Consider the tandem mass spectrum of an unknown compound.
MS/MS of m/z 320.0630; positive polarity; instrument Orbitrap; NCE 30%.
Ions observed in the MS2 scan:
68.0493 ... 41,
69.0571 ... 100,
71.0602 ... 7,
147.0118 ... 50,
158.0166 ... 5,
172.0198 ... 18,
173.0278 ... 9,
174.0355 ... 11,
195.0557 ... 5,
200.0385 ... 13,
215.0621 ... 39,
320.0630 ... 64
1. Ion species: [M+H]+
2. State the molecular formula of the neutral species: C12H15ClFN3O2S
3. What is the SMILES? O=S(=O)(C1CC1)N1CCN(c2ncc(Cl)cc2F)CC1
